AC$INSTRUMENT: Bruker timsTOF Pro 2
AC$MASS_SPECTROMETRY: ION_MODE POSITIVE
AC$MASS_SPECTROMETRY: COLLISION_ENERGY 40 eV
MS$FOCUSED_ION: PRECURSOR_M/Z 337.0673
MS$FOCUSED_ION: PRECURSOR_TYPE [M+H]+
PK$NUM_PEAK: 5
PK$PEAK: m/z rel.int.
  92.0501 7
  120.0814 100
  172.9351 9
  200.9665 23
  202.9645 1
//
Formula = C14H17BrN4O
Smiles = CCn1cc(Br)c(C(=O)NCCc2ncccc2C)n1
